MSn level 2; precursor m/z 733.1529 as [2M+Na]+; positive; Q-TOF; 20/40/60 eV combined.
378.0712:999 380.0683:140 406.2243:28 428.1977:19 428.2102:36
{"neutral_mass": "355.0813", "formula": "C18H17N3OS2"}
